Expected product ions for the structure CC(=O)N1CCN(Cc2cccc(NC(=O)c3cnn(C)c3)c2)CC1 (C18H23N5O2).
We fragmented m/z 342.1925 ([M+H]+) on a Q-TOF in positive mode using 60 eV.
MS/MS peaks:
big peaks: 109.040 [C5H5N2O+] 132.045 [C8H6NO+]. mid-size peaks: 77.039 [C6H5+] 104.050 [C7H6N+]. small peaks: 78.034 [C5H4N+].
